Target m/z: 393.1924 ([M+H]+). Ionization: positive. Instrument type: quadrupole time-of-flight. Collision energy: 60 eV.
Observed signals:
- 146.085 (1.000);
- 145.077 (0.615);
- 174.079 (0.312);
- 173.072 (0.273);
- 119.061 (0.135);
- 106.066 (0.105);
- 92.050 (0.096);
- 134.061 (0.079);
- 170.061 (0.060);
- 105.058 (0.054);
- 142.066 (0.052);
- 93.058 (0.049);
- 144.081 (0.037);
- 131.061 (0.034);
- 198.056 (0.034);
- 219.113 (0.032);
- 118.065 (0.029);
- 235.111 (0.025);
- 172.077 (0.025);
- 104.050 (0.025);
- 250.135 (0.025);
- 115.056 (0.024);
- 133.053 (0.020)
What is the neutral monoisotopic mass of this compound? 392.1848. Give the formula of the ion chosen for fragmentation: C22H25N4O3+. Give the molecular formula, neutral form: C22H24N4O3. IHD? 13. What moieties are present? amide; aniline nitrogen; benzene ring; pyridine; morpholine; pyrimidine. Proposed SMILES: c1(C)c(NCc2cc(=O)n3cccc(C)c3n2)cccc1C(=O)N1CCOCC1.
